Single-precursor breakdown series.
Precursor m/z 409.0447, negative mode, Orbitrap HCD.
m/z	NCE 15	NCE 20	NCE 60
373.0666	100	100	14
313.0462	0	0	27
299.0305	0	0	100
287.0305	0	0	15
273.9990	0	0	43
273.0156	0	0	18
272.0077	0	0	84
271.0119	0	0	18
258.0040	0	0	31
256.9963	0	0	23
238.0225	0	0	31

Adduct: [M+Cl]-
Formula: C15H14ClF3N4O2
Smiles: Cc1[nH]c2c(N3CCOC(CO)C3)c(C#N)c(C(F)(F)F)nc2c1Cl
